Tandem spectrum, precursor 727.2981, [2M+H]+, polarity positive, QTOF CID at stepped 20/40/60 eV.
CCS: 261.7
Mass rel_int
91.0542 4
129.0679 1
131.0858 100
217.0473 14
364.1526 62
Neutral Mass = 363.1446
Formula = C20H20F3NO2
Precursor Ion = C40H41F6N2O4+
Rdbe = 10
Smiles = O=C(NC(c1ccccc1)C1CC1)c1ccc(COCC(F)(F)F)cc1
